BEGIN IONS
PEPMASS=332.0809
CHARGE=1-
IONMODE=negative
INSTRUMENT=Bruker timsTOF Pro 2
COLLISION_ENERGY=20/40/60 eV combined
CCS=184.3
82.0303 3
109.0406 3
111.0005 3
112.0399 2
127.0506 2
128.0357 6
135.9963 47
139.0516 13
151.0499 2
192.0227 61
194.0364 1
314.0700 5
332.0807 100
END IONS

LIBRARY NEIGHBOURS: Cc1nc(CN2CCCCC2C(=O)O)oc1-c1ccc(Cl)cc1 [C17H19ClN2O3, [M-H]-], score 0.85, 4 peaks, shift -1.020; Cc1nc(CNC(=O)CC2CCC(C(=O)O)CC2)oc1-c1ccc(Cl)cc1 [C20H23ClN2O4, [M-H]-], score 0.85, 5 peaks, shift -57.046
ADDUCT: [M-H]-
CANDIDATE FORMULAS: C16H16ClN3O3 (+0.5 ppm), C14H20FNO3S2 (+3.9 ppm), C12H11F4N5O2 (+9.9 ppm), C16H15NO7 (+10.0 ppm); 74 CHNOPSFCl formulas within 10 ppm
FORMULA: C16H16ClN3O3
GROUPS: amide, lactam, benzene ring, aryl chloride
SMILES: Cc1nc(CNC(=O)C2CCC(=O)N2)oc1-c1ccc(Cl)cc1
